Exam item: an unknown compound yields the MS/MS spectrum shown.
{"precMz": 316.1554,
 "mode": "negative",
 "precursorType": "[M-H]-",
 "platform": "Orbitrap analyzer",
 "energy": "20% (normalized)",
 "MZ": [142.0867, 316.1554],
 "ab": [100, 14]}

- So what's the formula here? C18H23NO4
- What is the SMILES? CC1CC(C(=O)O)CN(C(=O)Cc2ccc3c(c2)CCCO3)C1
